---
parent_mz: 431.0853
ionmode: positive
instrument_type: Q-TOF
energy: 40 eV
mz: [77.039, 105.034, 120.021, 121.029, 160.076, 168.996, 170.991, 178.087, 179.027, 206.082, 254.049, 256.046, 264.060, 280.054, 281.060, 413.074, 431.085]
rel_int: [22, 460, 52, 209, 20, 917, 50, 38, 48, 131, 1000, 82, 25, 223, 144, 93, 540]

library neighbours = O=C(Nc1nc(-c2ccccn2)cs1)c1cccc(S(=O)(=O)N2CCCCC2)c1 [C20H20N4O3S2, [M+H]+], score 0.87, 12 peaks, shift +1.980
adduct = [M+H]+
neutral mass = 430.0769
candidate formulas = C13H24Cl2N6O2S2 (+0.2 ppm), C10H18F4N4O8S (-0.3 ppm), C19H18N4O4S2 (+2.5 ppm), C18H20ClF5O2S (-2.9 ppm); 317 CHNOPSFCl formulas within 10 ppm
formula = C19H18N4O4S2
diagnostic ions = 105.034 = benzoyl; 77.039 = phenyl
groups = amide; sulfonamide; benzene ring; pyridine; morpholine; thiazole
smiles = O=C(Nc1nc(-c2ccccn2)cs1)c1cccc(S(=O)(=O)N2CCOCC2)c1
name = 3-(morpholine-4-sulfonyl)-N-[4-(pyridin-2-yl)-1,3-thiazol-2-yl]benzamide
